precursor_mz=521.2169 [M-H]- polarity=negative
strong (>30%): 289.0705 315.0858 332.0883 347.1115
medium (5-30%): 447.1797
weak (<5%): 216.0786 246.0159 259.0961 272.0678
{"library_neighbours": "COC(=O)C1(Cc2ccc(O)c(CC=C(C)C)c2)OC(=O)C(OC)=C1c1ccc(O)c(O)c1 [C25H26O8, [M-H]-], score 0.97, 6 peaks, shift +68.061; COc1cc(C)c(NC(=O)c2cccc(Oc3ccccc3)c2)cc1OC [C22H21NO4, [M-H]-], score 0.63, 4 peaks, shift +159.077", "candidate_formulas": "C28H36F2O5S (-1.9 ppm), C30H34O8 (-2.3 ppm), C26H39ClN4OS2 (-2.3 ppm), C18H34N8O8S (+4.1 ppm); 179 CHNOPSFCl formulas within 5 ppm", "formula": "C30H34O8", "precursor_ion": "C30H33O8-", "fragments": "447.1797 C27H27O6-, 347.1115 C18H19O7-, 332.0883 C17H16O7-, 315.0858 C17H15O6-, 289.0705 C15H13O6-, 216.0786 C13H12O3-", "instrument": "Orbitrap ID-X", "collision_energy": "NCE 30%"}
